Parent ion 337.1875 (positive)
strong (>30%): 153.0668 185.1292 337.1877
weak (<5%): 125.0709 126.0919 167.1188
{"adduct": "[M+H]+", "candidate_formulas": "C16H24N4O4 (+1.4 ppm), C9H21F5N8 (-2.1 ppm), C10H25N8O3P (+4.5 ppm), C15H27F2N2O2P (+7.1 ppm), C14H23F3N4O2 (+8.7 ppm); 28 CHNOPSFCl formulas within 10 ppm", "formula": "C16H24N4O4", "fragments": "185.1292 C9H17N2O2+, 167.1188 C9H15N2O+, 153.0668 C7H9N2O2+", "rdbe": "7", "smiles": "CNC(=O)C12CCOCC1CN(C(=O)CCCc1nc(C)no1)C2", "instrument": "Bruker timsTOF Pro 2", "collision_energy": "20 eV", "ccs": "179.4"}
